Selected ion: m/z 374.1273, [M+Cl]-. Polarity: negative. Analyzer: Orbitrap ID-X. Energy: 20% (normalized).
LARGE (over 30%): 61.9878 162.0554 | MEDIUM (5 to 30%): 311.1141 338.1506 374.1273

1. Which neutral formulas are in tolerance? C19H21N3O3 (-1.2 ppm), C12H21N9OS (-3.2 ppm), C12H18FN9O2 (+3.4 ppm), C12H27ClN5O2P (-3.5 ppm); 22 CHNOPSFCl formulas within 5 ppm
2. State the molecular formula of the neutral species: C19H21N3O3
3. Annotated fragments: 338.1506 C19H20N3O3-; 162.0554 C9H8NO2-
4. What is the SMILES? CN1C(=O)CCc2cc(NC(=O)NCC(O)c3ccccc3)ccc21
